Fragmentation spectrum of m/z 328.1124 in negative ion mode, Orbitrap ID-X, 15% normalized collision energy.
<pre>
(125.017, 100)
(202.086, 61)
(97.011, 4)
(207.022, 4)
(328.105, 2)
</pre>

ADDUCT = [M-H]-
NEUTRAL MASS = 329.1198
FORMULA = C17H19N3O2S
FRAGMENTS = 202.086 C12H12NO2-
GROUPS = amide; benzene ring; thiophene
SMILES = Cc1ccc(NC(=O)CCC(=O)NN=Cc2cccs2)cc1C
